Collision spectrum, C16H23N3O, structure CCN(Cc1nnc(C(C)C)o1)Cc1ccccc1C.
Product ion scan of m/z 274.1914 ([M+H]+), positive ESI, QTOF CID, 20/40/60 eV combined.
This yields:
'77.039' '9' [C6H5+]
'79.055' '7' [C6H7+]
'103.055' '6' [C8H7+]
'105.071' '100' [C8H9+]
'162.128' '43' [C11H16N+]
